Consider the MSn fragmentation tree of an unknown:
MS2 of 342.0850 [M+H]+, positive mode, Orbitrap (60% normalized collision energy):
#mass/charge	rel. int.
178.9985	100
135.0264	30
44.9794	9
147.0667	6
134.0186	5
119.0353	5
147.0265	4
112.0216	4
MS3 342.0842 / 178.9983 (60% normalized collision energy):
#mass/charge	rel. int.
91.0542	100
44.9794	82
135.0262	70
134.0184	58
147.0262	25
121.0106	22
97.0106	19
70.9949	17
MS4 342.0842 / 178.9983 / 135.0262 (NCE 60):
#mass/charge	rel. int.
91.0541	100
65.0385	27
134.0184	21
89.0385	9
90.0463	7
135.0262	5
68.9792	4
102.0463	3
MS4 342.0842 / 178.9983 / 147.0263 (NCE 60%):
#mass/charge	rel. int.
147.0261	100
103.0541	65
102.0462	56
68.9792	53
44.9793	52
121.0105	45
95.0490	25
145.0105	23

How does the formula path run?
C16H16N5S2+, minus C7H9N5 gives C9H7S2+, minus CS gives C8H7S+
C16H16N5S2+, minus C7H9N5 gives C9H7S2+, minus S gives C9H7S+
FORMULA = C16H15N5S2
SMILES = CCn1cnc2c(NC(c3cccs3)c3cccs3)ncnc21
